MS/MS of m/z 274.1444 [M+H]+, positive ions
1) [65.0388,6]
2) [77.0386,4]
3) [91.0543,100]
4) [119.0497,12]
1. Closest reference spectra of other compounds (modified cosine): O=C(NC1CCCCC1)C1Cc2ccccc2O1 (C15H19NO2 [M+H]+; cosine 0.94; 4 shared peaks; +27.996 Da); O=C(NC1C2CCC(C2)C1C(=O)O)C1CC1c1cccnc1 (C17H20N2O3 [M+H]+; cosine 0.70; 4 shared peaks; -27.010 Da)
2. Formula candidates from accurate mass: C16H19NO3 (+2.3 ppm), C14H21F2NS (+3.1 ppm), C10H21F2NO5 (-6.1 ppm), C11H19F4NO2 (+7.1 ppm); 13 CHNOPSFCl formulas within 10 ppm
3. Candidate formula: C16H19NO3
4. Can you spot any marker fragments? 77.0386 = phenyl
5. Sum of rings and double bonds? 8
6. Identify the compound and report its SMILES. C1CC2(CCN1C(=O)c1ccccc1C)CC2C(=O)O
7. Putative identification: 6-(2-methylbenzoyl)-6-azaspiro[2.5]octane-1-carboxylic acid
8. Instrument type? Bruker timsTOF Pro 2
9. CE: 60 eV
10. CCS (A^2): 163.5
